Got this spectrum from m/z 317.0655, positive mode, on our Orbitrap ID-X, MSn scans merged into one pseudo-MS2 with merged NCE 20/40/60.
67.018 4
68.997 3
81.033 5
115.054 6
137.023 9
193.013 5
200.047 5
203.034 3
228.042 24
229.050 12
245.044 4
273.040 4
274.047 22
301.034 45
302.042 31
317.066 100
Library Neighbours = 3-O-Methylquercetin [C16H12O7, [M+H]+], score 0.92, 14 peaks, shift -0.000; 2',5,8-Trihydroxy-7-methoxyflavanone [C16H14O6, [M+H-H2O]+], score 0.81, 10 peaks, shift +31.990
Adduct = [M+H]+
Formula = C16H12O7
Precursor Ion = C16H13O7+
Neutral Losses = CH3 (a methyl radical) to 302.042
Rdbe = 11
Class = Phenylpropanoids and polyketides / Flavonoids
Np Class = Shikimates and Phenylpropanoids > Flavonoids
Groups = phenol, methoxy, benzene ring
Smiles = c1(O)c(-c2ccc(O)c(O)c2)oc2cc(O)cc(OC)c2c1=O
Name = Azaleatin
